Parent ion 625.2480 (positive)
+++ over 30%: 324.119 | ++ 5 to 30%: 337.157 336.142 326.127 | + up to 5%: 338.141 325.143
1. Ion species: [2M+Na]+
2. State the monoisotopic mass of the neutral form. 301.1290
3. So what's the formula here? C15H18F3NO2
4. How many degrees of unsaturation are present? 6
5. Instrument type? Bruker timsTOF Pro 2
6. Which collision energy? 40 eV
7. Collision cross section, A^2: 237.8
